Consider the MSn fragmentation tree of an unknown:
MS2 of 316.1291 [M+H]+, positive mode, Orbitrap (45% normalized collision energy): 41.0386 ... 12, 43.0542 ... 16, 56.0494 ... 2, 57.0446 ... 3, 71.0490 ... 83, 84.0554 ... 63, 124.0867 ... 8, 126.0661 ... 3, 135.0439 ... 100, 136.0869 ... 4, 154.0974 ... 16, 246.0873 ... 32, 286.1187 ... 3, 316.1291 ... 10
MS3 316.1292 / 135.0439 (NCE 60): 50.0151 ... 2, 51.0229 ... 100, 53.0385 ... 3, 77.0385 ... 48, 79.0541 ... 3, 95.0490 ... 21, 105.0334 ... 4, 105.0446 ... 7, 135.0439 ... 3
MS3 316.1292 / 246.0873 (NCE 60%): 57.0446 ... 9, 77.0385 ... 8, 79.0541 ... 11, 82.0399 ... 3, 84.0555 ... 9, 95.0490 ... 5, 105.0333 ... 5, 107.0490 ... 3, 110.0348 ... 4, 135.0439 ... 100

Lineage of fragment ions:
C16H18N3O4+, minus C8H11N3O2 gives C8H7O2+
C16H18N3O4+, minus C4H6O gives C12H12N3O3+
- Write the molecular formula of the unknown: C16H17N3O4
- Annotation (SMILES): O=C(Cc1ccc2c(c1)OCO2)Nc1cnn(C2CCOC2)c1
